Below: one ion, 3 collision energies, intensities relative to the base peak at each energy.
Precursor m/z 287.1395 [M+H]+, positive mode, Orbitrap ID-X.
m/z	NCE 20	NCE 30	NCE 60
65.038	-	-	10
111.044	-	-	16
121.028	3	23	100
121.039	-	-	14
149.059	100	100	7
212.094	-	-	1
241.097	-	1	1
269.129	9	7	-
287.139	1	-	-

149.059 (C9H9O2+) is most intense at low collision energy but is overtaken by 121.028 (C7H5O2+) at high collision energy.
Fragments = 149.059 C9H9O2+, 121.039 C6H5N2O+, 121.028 C7H5O2+
Formula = C16H18N2O3
Smiles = N(C(=O)c1ccc(OCC)cc1)c1c(C)ccn(C)c1=O
